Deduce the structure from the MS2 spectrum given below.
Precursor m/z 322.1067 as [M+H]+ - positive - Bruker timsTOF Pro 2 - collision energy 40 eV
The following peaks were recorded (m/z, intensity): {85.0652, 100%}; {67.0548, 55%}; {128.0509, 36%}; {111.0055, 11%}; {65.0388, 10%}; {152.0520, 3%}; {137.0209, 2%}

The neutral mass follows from [M+H]+ as 322.1067 - 1.0073 = 321.0994 Da.
Filtering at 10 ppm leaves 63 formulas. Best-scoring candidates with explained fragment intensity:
C9H13F2N7O4 -0.9 ppm, 100%
C14H15F4NO3 +1.9 ppm, 100%
C12H12FN7O3 +2.7 ppm, 100%
C10H14F3N7S +3.3 ppm, 100%
C12H15N7O2S -4.3 ppm, 100%
Product-ion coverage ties C14H15F4NO3 with C9H13F2N7O4; formula assigned as C14H15F4NO3 (+1.9 ppm, RDBE 6).
Peak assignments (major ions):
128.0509 C6H7FNO+, loss of C8H9F3O2
111.0055 C3H2F3O+, loss of C11H14FNO2
85.0652 C5H9O+, loss of C9H7F4NO2
67.0548 C5H7+, loss of C9H9F4NO3
65.0388 C5H5+, loss of C9H11F4NO3
Parts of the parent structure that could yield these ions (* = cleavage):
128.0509 *Nc1cc(F)ccc1O*
111.0055 *C(=O)CC(F)(F)F
85.0652 *CC1CCCO1
Which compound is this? 3,3,3-trifluoro-N-{5-fluoro-2-[(oxolan-2-yl)methoxy]phenyl}propanamide, C14H15F4NO3, SMILES O=C(CC(F)(F)F)Nc1cc(F)ccc1OCC1CCCO1.
